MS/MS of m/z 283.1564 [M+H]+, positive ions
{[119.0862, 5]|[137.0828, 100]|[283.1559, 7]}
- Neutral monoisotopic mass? 282.1481
- Formula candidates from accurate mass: C16H18N4O (+3.8 ppm), C11H24FN2O3P (-6.1 ppm), C12H24ClFN2O2 (-6.8 ppm), C11H18F4N4 (+8.4 ppm), C15H22O5 (+8.5 ppm); 20 CHNOPSFCl formulas within 10 ppm
- Composition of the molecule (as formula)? C16H18N4O
- Proposed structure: Cc1ccc(CC(=O)Nc2c(C#N)c(C)nn2C)cc1C
- Instrument: Bruker timsTOF Pro 2
- Collision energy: 20 eV
- CCS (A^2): 170.2
